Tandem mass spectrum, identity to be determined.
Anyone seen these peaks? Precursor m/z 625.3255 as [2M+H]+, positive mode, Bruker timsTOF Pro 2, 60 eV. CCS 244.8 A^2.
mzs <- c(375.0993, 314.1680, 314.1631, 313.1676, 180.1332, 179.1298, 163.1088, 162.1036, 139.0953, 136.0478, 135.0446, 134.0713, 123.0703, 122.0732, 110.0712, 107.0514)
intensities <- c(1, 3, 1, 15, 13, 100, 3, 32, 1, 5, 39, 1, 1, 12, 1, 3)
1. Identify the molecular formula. C17H20N4O2
2. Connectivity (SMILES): c1(CNC(=O)c2ccc(O)cc2C)nnc(C2CC2)n1C1CC1
3. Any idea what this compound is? N-[(4,5-dicyclopropyl-4H-1,2,4-triazol-3-yl)methyl]-4-hydroxy-2-methylbenzamide
